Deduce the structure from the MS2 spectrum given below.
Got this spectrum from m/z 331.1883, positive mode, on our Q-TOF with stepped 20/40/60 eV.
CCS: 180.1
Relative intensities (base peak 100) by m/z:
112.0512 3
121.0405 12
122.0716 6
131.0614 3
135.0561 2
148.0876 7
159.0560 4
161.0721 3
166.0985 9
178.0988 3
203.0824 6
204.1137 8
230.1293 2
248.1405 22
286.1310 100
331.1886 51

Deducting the [M+H]+ adduct from the precursor gives 331.1883 - 1.0073 = 330.1810 Da.
Accurate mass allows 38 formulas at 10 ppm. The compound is C16H22N6O2 (+1.8 ppm, 9 rings plus double bonds).
Product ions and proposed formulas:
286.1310 C14H16N5O2+, loss of dimethylamine or ethylamine (C2H7N)
248.1405 C13H18N3O2+, loss of C3H5N3
204.1137 C11H14N3O+, loss of C5H9N3O
166.0985 C8H12N3O+, loss of C8H11N3O
121.0405 C6H5N2O+, loss of C10H18N4O
Fragment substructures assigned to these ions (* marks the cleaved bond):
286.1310 *C(=O)c1ccc(NCC2CCC(c3nc(C)n[nH]3)O2)nc1
248.1405 *C1CCC(CNc2ccc(C(=O)N(C)C)cn2)O1
204.1137 *CC(*)CNc1ccc(C(=O)N(C)C)cn1
166.0985 *CC1CCC(c2nc(C)n[nH]2)O1
What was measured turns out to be Cc1n[nH]c(C2CCC(CNc3ccc(C(=O)N(C)C)cn3)O2)n1, i.e. C16H22N6O2.
Stereochemistry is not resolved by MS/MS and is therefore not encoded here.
